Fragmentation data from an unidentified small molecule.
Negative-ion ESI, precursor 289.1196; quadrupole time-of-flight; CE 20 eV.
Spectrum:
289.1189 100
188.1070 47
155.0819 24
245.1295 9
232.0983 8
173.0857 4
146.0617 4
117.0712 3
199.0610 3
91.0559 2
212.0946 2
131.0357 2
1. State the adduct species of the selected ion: [M-H]-
2. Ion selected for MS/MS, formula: C15H17N2O4-
3. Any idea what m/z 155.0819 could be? C7H11N2O2-
4. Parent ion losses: CO2 (carbon dioxide) to 245.1295
5. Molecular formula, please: C15H18N2O4
6. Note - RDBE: 8
7. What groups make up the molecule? carboxylic acid, amide, benzene ring
8. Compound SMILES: CNC(=O)C1(C(=O)N(C)Cc2ccc(C(=O)O)cc2)CC1
